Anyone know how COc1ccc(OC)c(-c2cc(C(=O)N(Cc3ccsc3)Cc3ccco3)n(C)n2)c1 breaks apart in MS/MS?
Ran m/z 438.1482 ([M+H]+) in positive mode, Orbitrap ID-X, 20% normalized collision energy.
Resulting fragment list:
Low abundance [<5%]: 97.010 [C5H5S+]; 370.122 [C19H20N3O3S+]. Less abundant [5-30%]: 81.033 [C5H5O+]. Abundant [>30%]: 438.148 [C23H24N3O4S+].
